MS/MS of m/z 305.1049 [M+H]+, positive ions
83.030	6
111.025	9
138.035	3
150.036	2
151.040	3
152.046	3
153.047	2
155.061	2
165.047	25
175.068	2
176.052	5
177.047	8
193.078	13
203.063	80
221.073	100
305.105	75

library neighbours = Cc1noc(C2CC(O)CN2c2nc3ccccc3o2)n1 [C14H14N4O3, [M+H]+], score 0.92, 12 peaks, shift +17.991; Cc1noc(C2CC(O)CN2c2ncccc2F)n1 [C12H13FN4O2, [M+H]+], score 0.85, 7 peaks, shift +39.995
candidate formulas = C13H21Cl2F3 (+1.3 ppm), C14H13FN4O3 (+1.5 ppm), C12H15F3N4S (+2.2 ppm), C9H17ClN8S (-3.0 ppm), C9H22ClN2O5P (+7.0 ppm); 54 CHNOPSFCl formulas within 10 ppm
formula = C14H13FN4O3
fragments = 221.073 C11H10FN2O2+; 203.063 C11H8FN2O+; 193.078 C10H10FN2O+; 177.047 C9H6FN2O+; 165.047 C8H6FN2O+
groups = alcohol, benzene ring, pyrrolidine, aryl fluoride
smiles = Cc1noc(C2CC(O)CN2c2nc3cc(F)ccc3o2)n1
instrument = Bruker timsTOF Pro 2
collision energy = 20/40/60 eV combined
ccs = 165.8
